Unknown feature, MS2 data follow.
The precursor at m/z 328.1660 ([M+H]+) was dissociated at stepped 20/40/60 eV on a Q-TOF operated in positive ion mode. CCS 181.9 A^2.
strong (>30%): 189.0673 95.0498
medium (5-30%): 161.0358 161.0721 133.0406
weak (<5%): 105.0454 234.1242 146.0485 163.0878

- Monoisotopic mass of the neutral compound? 327.1583
- Molecular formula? C18H21N3O3
- Structure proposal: CCN(Cc1occc1C)C(=O)c1ccc2c(c1)[nH]c(=O)n2CC
